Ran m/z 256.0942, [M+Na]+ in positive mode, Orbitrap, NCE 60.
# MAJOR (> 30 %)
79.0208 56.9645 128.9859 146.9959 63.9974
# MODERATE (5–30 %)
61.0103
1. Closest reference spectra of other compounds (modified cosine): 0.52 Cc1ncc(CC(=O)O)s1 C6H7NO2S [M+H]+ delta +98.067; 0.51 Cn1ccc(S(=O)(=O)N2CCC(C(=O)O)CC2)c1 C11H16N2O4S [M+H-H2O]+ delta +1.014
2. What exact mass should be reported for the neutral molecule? 233.1052
3. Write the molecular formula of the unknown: C13H15NO3
4. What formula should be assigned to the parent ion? C13H15NNaO3+
5. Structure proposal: CCc1ccccc1N1CC(C(=O)O)CC1=O
